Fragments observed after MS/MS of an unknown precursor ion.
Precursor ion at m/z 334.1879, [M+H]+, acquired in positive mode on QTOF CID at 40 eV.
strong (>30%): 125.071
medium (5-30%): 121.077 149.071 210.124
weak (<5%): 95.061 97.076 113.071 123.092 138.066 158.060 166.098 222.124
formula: C16H23N5O3
smiles: COc1nn(C)cc1CNC(=O)c1c2c(nn1C)C(C)OC(C)C2
